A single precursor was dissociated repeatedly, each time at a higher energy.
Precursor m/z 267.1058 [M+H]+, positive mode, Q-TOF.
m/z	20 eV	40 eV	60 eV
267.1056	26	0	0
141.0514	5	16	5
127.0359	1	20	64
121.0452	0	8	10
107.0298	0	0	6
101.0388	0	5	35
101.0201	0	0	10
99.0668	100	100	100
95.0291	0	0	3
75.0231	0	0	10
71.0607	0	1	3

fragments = 141.0514 C8H7F2+; 127.0359 C7H5F2+; 121.0452 C8H6F+; 101.0388 C8H5+; 99.0668 C3H7N4+
formula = C12H12F2N4O
smiles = Cn1cnnc1NC(=O)CCc1ccc(F)cc1F
